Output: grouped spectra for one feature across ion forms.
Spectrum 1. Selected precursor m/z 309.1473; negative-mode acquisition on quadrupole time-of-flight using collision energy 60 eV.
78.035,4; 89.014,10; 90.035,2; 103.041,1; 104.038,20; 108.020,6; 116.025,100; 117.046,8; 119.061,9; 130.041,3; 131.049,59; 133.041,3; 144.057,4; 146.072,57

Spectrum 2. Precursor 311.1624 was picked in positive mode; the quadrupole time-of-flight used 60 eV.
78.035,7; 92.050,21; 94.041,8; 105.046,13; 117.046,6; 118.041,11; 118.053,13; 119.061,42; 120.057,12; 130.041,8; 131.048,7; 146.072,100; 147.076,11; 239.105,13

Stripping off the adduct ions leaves 310.1546 from 309.1473 as [M-H]-; 310.1551 from 311.1624 as [M+H]+.
What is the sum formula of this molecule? C16H18N6O. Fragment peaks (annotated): from the [M-H]- precursor, 146.072 C8H8N3-; 119.061 C7H7N2-; 116.025 C6H2N3-; 104.038 C6H4N2-; 89.014 C5HN2-. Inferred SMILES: c1c(C)nc2c(cnn2C)c1C(=O)Nc1ccnn1CC1CC1.
